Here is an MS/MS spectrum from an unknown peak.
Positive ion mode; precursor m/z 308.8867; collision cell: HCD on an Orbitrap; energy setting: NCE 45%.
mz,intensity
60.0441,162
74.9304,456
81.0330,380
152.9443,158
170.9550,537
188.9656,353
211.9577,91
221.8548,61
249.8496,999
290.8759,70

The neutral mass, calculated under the [M+H]+ assumption, is 308.8867 - 1.0073 = 307.8794 Da.
The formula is C7H6Br2N2O2 (-0.6 ppm, RDBE 5).
The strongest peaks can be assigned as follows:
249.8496 C5H2Br2NO+, loss of C2H5NO
211.9577 C7H5BrN2O+, loss of BrH2O
188.9656 C5H6BrN2O+, loss of C2HBrO
170.9550 C5H4BrN2+, loss of C2H3BrO2
60.0441 C2H6NO+, loss of C5HBr2NO
Likely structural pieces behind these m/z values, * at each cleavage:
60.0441 *NCC(*)O
Natural-product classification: Alkaloids > Histidine alkaloids > Imidazole alkaloids
Where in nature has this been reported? Agelas dendromorpha, Agelas cervicornis
So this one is 6,7-dibromo-4-hydroxy-1H,2H,3H,4H-pyrrolo[1,2-a]pyrazin-1-one, C7H6Br2N2O2, with SMILES O=C1NCC(O)n2c1cc(Br)c2Br.
